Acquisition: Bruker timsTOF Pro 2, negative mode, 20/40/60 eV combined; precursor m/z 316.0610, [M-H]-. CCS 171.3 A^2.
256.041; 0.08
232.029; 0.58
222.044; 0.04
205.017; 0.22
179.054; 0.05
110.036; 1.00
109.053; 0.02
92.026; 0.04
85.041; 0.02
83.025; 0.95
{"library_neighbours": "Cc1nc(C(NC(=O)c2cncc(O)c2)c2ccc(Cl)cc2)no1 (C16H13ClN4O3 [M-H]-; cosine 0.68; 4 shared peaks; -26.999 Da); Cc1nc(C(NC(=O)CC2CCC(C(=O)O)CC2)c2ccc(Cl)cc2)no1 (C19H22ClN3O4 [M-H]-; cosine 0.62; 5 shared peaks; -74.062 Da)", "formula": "C14H12ClN5O2", "rdbe": "11", "groups": "amide; benzene ring; pyrazole; aryl chloride", "smiles": "Cc1nc(C(NC(=O)c2cc[nH]n2)c2ccc(Cl)cc2)no1", "name": "N-[(4-chlorophenyl)(5-methyl-1,2,4-oxadiazol-3-yl)methyl]-1H-pyrazole-3-carboxamide"}
